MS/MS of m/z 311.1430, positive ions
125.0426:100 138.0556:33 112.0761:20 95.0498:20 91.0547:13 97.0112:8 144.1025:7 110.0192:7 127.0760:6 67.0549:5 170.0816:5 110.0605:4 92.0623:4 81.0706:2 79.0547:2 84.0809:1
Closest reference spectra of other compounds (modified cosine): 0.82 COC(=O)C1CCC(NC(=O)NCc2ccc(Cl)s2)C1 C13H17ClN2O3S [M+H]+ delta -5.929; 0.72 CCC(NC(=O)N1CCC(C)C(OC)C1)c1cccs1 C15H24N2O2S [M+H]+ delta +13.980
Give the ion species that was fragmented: [M+H]+
What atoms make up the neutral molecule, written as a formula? C15H22N2O3S
Proposed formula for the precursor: C15H23N2O3S+
Identify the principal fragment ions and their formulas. 138.0556 C7H8NO2+, 125.0426 C7H9S+, 112.0761 C6H10NO+, 97.0112 C5H5S+, 95.0498 C6H7O+
functional_groups: ester, methoxy, urea, thiophene
Translate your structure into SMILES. CCc1ccc(CNC(=O)NC2CCC(C(=O)OC)C2)s1
Which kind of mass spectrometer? Bruker timsTOF Pro 2
CE: 40 eV
Collision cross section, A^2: 259.0
